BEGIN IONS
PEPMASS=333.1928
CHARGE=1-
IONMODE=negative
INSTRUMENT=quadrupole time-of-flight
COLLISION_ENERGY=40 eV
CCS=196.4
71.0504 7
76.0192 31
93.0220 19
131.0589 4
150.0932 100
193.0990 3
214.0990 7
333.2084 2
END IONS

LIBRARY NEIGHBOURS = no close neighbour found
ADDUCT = [M-H]-
CANDIDATE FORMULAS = C17H26N4O3 (-1.2 ppm), C17H29ClF2N2 (+4.0 ppm), C15H25F3N4O (+6.1 ppm); 20 CHNOPSFCl formulas within 10 ppm
FORMULA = C17H26N4O3
GROUPS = amide, tertiary amine, pyridine, piperidine
SMILES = CC(C)COc1ccc(C(=O)NC2CCN(CC(N)=O)CC2)cn1
